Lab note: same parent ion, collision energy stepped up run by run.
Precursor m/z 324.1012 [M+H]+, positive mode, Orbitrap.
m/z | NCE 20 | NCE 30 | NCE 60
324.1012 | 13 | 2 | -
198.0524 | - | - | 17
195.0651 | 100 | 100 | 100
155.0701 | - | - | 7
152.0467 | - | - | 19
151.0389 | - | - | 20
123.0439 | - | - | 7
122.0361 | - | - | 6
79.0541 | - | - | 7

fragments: 195.0651 C10H11O4+; 152.0467 C8H8O3+; 151.0389 C8H7O3+
formula: C14H17N3O4S
smiles: CCc1nnc(NC(=O)c2cc(OC)c(OC)cc2OC)s1
